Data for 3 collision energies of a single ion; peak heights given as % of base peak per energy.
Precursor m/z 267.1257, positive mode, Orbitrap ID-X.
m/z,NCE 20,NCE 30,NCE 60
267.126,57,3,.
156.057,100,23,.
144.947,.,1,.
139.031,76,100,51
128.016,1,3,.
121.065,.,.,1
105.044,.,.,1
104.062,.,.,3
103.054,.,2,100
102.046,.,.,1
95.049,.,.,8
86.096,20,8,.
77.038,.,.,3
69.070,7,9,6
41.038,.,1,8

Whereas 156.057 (C8H11ClN+) is the most intense fragment under gentle conditions, 103.054 (C8H7+) prevails under harsh ones.
1. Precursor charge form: [M+H]+
2. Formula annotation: C14H19ClN2O
3. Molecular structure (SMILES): O=C(NCCc1cccc(Cl)c1)NCC1CCC1
